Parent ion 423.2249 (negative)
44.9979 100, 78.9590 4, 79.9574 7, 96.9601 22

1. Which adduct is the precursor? [M+HCOO]-
2. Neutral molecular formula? C19H30N4O4
3. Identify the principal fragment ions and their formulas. 44.9979 CHO2-
4. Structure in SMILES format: C1CC(N2C(=O)OC3CN(C(=O)CC)CC32)CCN1CC(=O)N(C)C1CC1
5. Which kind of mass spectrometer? Orbitrap ID-X, MSn scans merged into one pseudo-MS2
6. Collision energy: merged NCE 15/20/40/60
